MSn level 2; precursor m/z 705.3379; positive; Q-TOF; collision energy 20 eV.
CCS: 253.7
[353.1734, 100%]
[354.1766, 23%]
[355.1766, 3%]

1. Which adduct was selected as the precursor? [2M+H]+
2. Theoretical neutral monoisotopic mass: 352.1648
3. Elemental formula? C18H20N6O2
